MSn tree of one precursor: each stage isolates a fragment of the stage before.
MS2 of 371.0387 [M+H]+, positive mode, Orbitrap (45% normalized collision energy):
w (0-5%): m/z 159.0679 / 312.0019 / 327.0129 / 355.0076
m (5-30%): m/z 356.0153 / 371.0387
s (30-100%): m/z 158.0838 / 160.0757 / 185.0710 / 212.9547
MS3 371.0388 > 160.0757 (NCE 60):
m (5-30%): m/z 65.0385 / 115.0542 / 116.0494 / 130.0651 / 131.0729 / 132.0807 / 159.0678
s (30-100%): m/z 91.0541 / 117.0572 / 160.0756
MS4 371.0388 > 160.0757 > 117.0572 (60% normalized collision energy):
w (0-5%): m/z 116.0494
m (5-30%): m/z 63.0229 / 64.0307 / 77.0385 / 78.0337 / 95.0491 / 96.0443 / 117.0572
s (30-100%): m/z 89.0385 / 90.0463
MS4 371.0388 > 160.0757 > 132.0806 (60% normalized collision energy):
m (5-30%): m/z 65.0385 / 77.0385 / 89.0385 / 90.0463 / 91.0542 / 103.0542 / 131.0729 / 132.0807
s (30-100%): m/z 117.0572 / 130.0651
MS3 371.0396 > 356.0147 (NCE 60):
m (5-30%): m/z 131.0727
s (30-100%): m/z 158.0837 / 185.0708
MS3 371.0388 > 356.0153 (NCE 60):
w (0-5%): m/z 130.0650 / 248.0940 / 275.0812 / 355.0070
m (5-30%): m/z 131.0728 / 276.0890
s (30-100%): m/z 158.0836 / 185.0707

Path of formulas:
C18H16BrN2O2+ -(CH3)-> C17H13BrN2O2+
C18H16BrN2O2+ -(CH3)-> C17H13BrN2O2+
{"formula": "C18H15BrN2O2", "smiles": "COc1ccc(Br)cc1C(=O)Nc1cccc2nc(C)ccc12"}
